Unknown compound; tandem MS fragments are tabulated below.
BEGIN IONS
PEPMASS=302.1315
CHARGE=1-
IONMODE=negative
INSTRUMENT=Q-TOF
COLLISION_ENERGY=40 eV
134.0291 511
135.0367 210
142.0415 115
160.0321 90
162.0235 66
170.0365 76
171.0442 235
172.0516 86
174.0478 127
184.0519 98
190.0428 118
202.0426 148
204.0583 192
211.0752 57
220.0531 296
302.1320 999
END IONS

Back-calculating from [M-H]-, 302.1315 + 1.0073 yields a neutral mass of 303.1388 Da.
The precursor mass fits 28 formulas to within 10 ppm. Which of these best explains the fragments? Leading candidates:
C17H22NO2P -0.1 ppm, 76%
C16H18FN3O2 +1.6 ppm, 100%
C8H22FN5O4S +3.7 ppm, 83%
C11H21N5O3S +7.5 ppm, 82%
In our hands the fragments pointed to C16H18FN3O2: +1.6 ppm, RDBE 9.
Fragment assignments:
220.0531 C10H7FN3O2-, loss of C6H10
204.0583 C10H7FN3O-, loss of C6H10O
202.0426 C10H5FN3O-, loss of C6H12O
190.0428 C9H5FN3O-, loss of C7H12O
174.0478 C9H5FN3-, loss of C7H12O2
135.0367 C7H4FN2-, loss of C9H13NO2
134.0291 C7H3FN2-, loss of C9H14NO2
Identified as CC1(C2CC2)COCCN1C(=O)c1ccc2[nH]cnc2c1F (molecular formula C16H18FN3O2).
